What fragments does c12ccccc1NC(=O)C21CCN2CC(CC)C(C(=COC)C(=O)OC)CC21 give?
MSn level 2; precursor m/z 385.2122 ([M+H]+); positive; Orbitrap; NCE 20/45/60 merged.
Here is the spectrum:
56.0495;35 = C3H6N+
70.0651;37 = C4H8N+
108.0807;56 = C7H10N+
110.0964;120 = C7H12N+
123.0804;38 = C8H11O+
130.0653;28 = C9H8N+
132.0445;47 = C8H6NO+
132.0808;105 = C9H10N+
142.0651;38 = C10H8N+
144.0809;44 = C10H10N+
158.0601;46 = C10H8NO+
160.0758;485 = C10H10NO+
187.0867;307 = C11H11N2O+
213.1026;26 = C13H13N2O+
226.1443;40 = C12H20NO3+
241.1338;736 = C15H17N2O+
267.1497;76 = C17H19N2O+
269.1655;73 = C17H21N2O+
353.1862;102 = C21H25N2O3+
385.2123;999 = C22H29N2O4+
